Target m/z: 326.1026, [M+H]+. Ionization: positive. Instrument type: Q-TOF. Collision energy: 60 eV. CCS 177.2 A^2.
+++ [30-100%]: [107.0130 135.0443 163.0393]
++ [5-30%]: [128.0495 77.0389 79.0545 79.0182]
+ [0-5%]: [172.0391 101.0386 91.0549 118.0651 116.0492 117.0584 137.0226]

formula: C18H15NO5
name: 1-(2,3-dihydro-1,4-benzodioxine-6-carbonyl)-2,3-dihydro-1H-indole-5-carboxylic acid
smiles: O=C(O)c1ccc2c(c1)CCN2C(=O)c1ccc2c(c1)OCCO2
